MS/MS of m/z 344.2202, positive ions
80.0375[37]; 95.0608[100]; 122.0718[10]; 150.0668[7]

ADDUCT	[M+H]+
NEUTRAL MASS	343.2121
FORMULA	C17H25N7O
PRECURSOR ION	C17H26N7O+
FRAGMENTS	150.0668 C7H8N3O+; 122.0718 C6H8N3+; 95.0608 C5H7N2+; 80.0375 C4H4N2+
RDBE	9
SMILES	CC(C)n1cnnc1C1CCCN(C(=O)c2cnc(N(C)C)cn2)C1
INSTRUMENT	Bruker timsTOF Pro 2
COLLISION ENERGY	60 eV
CCS	186.4
